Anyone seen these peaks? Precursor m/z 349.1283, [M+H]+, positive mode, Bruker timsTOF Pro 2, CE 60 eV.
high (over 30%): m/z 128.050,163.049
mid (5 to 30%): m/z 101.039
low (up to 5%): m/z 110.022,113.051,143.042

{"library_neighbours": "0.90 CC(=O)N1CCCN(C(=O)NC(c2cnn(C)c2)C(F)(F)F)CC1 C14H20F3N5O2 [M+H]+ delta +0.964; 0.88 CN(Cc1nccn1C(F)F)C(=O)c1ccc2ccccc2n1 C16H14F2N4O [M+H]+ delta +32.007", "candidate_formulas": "C13H23F3O5S (-2.3 ppm), C9H17ClF4N8 (+2.7 ppm), C17H15F3N4O (+3.5 ppm), C12H22F2O9 (-6.2 ppm), C15H24O7S (-9.3 ppm); 88 CHNOPSFCl formulas within 10 ppm", "formula": "C17H15F3N4O", "fragments": "163.049 C6H6F3N2+, 113.051 C5H6FN2+", "smiles": "FC(F)(F)Cn1ccnc1CN(C)C(=O)c1ccc2ccccc2n1"}
